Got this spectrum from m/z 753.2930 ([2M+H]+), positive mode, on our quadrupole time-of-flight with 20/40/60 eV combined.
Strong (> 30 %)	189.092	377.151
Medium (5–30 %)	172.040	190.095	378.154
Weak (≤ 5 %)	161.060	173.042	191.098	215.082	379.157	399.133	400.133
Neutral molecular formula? C22H20N2O4. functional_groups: amide, benzene ring, pyridine, furan. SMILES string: CCOc1cccc2cc(C(C)NC(=O)c3c[nH]c(=O)c4ccccc34)oc12. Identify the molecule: N-[1-(7-ethoxy-1-benzofuran-2-yl)ethyl]-1-oxo-1,2-dihydroisoquinoline-4-carboxamide.
